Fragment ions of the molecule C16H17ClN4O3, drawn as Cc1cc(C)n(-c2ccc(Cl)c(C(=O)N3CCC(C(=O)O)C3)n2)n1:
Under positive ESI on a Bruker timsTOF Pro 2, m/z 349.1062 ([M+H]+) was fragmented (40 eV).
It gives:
INTENSE (30-100%)	171.0795 206.0486
MODERATE (5-30%)	170.0720
FAINT (0-5%)	224.0593 234.0435
